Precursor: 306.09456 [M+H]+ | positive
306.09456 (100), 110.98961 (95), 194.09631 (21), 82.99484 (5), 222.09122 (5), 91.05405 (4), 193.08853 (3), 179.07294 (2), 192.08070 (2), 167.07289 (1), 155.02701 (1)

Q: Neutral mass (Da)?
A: 305.0874
Q: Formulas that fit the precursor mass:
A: C19H15NOS (-0.5 ppm), C8H20NO9P (-0.9 ppm), C10H15N3O8 (+4.5 ppm), C12H12FN7S (+4.6 ppm); 24 CHNOPSFCl formulas within 5 ppm
Q: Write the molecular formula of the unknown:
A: C19H15NOS
Q: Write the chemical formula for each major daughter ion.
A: 222.09122 C15H12NO+; 194.09631 C14H12N+; 193.08853 C14H11N+; 110.98961 C5H3OS+; 91.05405 C7H7+; 82.99484 C4H3S+
Q: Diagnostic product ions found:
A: 91.05405 = benzyl/tropylium
Q: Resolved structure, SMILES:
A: O=C(c1cccs1)N1c2ccccc2CCc2ccccc21
Q: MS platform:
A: Orbitrap ID-X, MSn scans merged into one pseudo-MS2
Q: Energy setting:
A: NCE 15/20/40/45/60 merged
